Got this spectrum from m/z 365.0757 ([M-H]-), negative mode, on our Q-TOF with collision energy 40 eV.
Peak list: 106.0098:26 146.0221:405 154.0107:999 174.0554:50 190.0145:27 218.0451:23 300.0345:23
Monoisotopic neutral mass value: 366.0827
Assign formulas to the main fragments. 174.0554 C10H8NO2-; 154.0107 C7H2F2NO-; 146.0221 C6H3F3N-
Molecular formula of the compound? C17H13F3N2O4
Rings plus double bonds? 11
Compound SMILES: O=C(CNC(=O)c1cccc2c1OCCO2)Nc1ccc(F)c(F)c1F
Which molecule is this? 2-[(2,3-dihydro-1,4-benzodioxin-5-yl)formamido]-N-(2,3,4-trifluorophenyl)acetamide
